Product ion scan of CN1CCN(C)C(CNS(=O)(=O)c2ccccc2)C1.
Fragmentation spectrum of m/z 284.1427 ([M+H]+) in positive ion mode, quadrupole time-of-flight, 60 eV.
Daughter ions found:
77.039  100 C6H5+
70.066  83 C4H8N+
98.084  37 C5H10N2+
82.066  34 C5H8N+
97.077  30 C5H9N2+
113.108  28 C6H13N2+
84.081  26 C5H10N+
112.100  11 C6H12N2+
